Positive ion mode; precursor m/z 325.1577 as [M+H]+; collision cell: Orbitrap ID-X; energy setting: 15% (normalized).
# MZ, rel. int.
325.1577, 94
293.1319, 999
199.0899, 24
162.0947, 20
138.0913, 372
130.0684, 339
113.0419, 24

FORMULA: C16H24N2O3S
GROUPS: methoxy, urea, thioether, benzene ring
SMILES: COC1(CNC(=O)NCCOc2ccccc2)CCSCC1
